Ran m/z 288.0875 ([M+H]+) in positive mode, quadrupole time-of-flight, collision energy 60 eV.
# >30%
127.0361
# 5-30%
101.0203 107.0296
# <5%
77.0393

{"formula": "C13H15F2NO2S", "name": "2-[(2,6-difluorophenyl)methanesulfonyl]-2-azabicyclo[2.2.1]heptane", "smiles": "O=S(=O)(Cc1c(F)cccc1F)N1CC2CCC1C2"}
